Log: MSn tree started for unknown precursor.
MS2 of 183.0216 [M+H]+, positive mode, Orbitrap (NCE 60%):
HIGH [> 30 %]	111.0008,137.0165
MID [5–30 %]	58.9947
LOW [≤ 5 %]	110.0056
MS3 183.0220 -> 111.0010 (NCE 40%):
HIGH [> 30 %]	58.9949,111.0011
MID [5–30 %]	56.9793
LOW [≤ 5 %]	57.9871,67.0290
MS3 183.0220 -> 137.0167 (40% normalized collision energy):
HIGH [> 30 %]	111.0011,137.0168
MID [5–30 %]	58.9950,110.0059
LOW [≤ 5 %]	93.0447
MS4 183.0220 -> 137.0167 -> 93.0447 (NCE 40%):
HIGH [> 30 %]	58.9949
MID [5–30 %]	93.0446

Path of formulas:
C7H7N2O2S+ -(CH2O2)-> C6H5N2S+ -(CS)-> C5H5N2+
- What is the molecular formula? C7H6N2O2S
- Structure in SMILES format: O=C([O-])Cc1c[n+]2ccsc2[nH]1
